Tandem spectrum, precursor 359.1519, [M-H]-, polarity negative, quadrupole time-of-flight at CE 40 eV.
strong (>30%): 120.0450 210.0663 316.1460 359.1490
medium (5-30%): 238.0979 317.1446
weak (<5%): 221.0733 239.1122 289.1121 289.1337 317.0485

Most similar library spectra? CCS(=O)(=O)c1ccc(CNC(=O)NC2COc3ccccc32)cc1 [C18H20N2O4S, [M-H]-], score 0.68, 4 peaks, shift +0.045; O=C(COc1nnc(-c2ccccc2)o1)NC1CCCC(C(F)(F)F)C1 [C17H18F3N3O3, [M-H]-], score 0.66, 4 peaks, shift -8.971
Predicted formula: C21H20N4O2
Ion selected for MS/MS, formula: C21H19N4O2-
Interpreted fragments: 316.1460 C20H18N3O-; 238.0979 C14H12N3O-; 210.0663 C12H8N3O-; 120.0450 C7H6NO-
What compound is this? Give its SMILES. NC(=O)c1cccc(C(=O)Nc2ccc(-c3cn4c(n3)CCCC4)cc2)c1
